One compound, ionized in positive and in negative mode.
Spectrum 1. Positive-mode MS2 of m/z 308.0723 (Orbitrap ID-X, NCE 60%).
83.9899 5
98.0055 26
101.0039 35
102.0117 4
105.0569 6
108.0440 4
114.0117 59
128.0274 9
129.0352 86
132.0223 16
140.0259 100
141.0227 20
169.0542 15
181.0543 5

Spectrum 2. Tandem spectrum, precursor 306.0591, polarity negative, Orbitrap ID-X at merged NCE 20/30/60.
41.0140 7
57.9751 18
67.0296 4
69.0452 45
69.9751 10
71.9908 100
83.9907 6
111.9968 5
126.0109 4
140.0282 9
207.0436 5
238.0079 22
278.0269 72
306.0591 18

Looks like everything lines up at 307.0650 from 308.0723 as [M+H]+; 307.0664 from 306.0591 as [M-H]- neutral.
1. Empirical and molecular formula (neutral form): C13H14ClN5S
2. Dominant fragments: from the [M+H]+ precursor, 169.0542 C6H9N4S+, 141.0227 C4H5N4S+, 140.0259 C7H7ClN+, 129.0352 C4H7N3S+, 128.0274 C4H6N3S+
3. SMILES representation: C(C)n1c(CNc2ccc(Cl)cc2)nnc1SCC#N
